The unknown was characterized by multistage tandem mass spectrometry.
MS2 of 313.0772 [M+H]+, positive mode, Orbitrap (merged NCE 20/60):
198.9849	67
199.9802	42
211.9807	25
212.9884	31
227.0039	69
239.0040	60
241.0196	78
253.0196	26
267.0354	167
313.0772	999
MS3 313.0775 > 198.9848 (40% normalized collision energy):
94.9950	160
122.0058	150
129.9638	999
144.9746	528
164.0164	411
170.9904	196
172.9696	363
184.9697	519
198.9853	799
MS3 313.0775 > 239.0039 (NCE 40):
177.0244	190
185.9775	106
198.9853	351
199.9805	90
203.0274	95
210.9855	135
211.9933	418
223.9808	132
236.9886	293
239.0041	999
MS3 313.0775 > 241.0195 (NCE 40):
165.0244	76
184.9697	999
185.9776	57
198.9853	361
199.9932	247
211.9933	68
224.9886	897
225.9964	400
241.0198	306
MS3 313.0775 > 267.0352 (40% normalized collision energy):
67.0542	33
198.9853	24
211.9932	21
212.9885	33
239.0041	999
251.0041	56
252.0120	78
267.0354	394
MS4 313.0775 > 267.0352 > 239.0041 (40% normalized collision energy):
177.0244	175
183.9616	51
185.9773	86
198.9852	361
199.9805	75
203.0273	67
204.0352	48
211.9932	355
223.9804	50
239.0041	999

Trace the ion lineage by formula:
C14H18ClN2O2S+ -(C4H10O)-> C10H8ClN2OS+
C14H18ClN2O2S+ -(C4H8O)-> C10H10ClN2OS+
C14H18ClN2O2S+ -(C2H6O)-> C12H12ClN2OS+ -(C2H4)-> C10H8ClN2OS+
1. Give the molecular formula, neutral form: C14H17ClN2O2S
2. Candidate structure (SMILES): COc1ccc(Cl)c2sc(N3CCCC(CO)C3)nc12
